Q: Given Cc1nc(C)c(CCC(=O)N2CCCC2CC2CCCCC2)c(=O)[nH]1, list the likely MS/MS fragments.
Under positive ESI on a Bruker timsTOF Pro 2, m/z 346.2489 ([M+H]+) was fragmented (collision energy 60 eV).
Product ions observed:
MZ,abundance
68.050,4
69.034,7
82.065,5
95.087,6
96.045,33
110.061,26
133.077,4
137.072,60
151.088,100
179.082,14
CCS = 194.6
